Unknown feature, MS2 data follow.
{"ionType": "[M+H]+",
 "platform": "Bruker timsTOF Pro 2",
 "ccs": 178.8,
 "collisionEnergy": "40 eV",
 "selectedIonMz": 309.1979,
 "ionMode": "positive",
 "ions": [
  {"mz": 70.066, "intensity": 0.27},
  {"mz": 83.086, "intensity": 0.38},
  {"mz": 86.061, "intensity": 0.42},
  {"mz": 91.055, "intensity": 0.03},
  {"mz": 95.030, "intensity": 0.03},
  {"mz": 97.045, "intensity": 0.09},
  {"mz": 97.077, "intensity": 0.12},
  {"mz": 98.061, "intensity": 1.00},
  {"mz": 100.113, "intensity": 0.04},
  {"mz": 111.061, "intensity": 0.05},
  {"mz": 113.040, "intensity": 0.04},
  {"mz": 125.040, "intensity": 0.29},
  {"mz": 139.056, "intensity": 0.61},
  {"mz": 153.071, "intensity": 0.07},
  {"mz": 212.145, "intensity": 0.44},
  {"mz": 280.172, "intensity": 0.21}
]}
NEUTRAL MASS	308.1900
FRAGMENTS	212.145 C12H19FNO+, 139.056 C8H8FO+, 98.061 C5H8NO+
DIAGNOSTIC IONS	70.066 = pyrrolinium (proline/pyrrolidine immonium)
FORMULA	C17H25FN2O2
GROUPS	amide; secondary amine; benzene ring; pyrrolidine; aryl fluoride
SMILES	CC(C)(C)C(COc1ccccc1F)NC(=O)C1CCNC1
